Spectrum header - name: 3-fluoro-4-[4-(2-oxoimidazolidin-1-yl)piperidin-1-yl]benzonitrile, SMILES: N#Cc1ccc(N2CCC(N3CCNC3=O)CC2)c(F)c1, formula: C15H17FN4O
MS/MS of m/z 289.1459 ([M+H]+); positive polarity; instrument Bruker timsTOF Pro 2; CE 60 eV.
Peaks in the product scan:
m/z 147.0356 (I=100) / m/z 149.0515 (I=71) / m/z 102.0344 (I=54) / m/z 120.0249 (I=47) / m/z 148.0324 (I=32) / m/z 100.0188 (I=18) / m/z 87.0558 (I=17) / m/z 155.0357 (I=16) / m/z 161.0516 (I=16) / m/z 125.0714 (I=14) / m/z 130.0406 (I=13) / m/z 127.0297 (I=12) / m/z 134.0405 (I=12) / m/z 187.0669 (I=10) / m/z 75.0235 (I=8) / m/z 122.0405 (I=8)
CCS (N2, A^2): 165.7
